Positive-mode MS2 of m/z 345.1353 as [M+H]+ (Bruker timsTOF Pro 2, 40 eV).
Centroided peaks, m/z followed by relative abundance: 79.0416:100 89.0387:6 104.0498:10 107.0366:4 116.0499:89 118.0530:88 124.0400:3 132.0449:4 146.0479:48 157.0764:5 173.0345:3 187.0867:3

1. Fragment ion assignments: 146.0479 C8H6N2O+; 118.0530 C7H6N2+; 116.0499 C8H6N+; 104.0498 C7H6N+; 79.0416 C5H5N+
2. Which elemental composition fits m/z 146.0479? C8H6N2O+
3. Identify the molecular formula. C20H16N4O2
4. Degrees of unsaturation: 15
5. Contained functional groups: amide, nitrile, benzene ring, pyridine
6. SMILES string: c1(C#N)cccc(CN(CC=C)C(=O)c2cc(-c3ccncc3)on2)c1
